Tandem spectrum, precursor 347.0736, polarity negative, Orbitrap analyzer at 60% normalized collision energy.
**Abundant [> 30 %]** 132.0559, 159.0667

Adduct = [M+Cl]-
Formula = C16H16N4OS
Groups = alcohol, thioether, benzene ring, pyridine, pyrimidine
Smiles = CSc1ccc(C(O)CNc2ncnc3ncccc23)cc1
